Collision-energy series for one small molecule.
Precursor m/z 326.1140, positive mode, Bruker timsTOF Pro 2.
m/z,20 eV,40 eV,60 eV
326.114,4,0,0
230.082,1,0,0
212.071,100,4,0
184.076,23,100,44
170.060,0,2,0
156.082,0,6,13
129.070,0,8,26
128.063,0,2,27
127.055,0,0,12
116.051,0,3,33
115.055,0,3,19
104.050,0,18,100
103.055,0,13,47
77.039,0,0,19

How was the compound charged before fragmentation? [M+H]+. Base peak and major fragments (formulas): 212.071 C13H10NO2+, 184.076 C12H10NO+, 156.082 C11H10N+, 116.051 C8H6N+, 77.039 C6H5+. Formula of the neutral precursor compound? C17H15N3O4. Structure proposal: c1ccccc1-c1nc(C(=O)OCc2nonc2C)c(C2CC2)o1. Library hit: (4-methyl-1,2,5-oxadiazol-3-yl)methyl 5-cyclopropyl-2-phenyl-1,3-oxazole-4-carboxylate.
